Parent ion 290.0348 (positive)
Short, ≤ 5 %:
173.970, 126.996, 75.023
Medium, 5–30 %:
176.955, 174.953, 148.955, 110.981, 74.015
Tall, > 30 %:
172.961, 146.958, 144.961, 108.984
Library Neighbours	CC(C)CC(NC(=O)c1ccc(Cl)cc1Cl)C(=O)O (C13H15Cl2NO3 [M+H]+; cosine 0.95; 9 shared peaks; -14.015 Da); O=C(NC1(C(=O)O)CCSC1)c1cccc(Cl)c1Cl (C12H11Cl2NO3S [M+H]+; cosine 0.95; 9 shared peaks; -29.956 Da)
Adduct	[M+H]+
Candidate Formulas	C7H10ClF2N3O5 (-0.6 ppm), C12H13Cl2NO3 (+1.0 ppm), C8H11ClF3N3OS (+4.1 ppm), C17H8NO2P (-6.0 ppm), C12H8N3O4P (+7.9 ppm); 48 CHNOPSFCl formulas within 10 ppm
Formula	C12H13Cl2NO3
Fragments	144.961 C6H3Cl2+, 108.984 C6H2Cl+, 74.015 C6H2+
Smiles	CC(C)C(NC(=O)c1ccc(Cl)cc1Cl)C(=O)O
Name	(2S)-2-[(2,4-dichlorophenyl)formamido]-3-methylbutanoic acid
Instrument	Bruker timsTOF Pro 2
Collision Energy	60 eV
Ccs	158.5
